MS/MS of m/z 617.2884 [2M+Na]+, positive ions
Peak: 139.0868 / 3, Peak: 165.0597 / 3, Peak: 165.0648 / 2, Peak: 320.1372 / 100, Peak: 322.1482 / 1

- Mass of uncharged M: 297.1489
- Which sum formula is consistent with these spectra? C14H20FN3O3
- Precursor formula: C28H40F2N6NaO6+
- Tentative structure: CC(C)(CNC(=O)NCCOc1cccc(F)c1)C(N)=O
- MS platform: Bruker timsTOF Pro 2
- Collision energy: 60 eV
- Collision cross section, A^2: 237.8
